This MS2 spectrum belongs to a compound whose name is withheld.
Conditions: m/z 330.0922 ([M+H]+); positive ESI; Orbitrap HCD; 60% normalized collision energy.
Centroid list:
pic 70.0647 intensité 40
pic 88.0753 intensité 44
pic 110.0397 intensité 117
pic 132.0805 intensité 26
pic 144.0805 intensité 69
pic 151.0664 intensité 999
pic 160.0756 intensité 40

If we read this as [M+H]+, the neutral should be 330.0922 - 1.0073 = 329.0849 Da.
Of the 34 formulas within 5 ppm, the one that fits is C13H16FN3O4S (+1.1 ppm, RDBE 7).
Formulas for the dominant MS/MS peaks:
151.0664 C8H8FN2+, loss of C5H9NO4S
110.0397 C6H5FN+, loss of C7H12N2O4S
88.0753 C4H10NO+, loss of C9H7FN2O3S
70.0647 C4H8N+, loss of C9H9FN2O4S
The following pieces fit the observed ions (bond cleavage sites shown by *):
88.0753 *N1CCOCC1
These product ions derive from CN1c2ccc(F)cc2N(CC(=O)N2CCOCC2)S1(=O)=O, molecular formula C13H16FN3O4S.
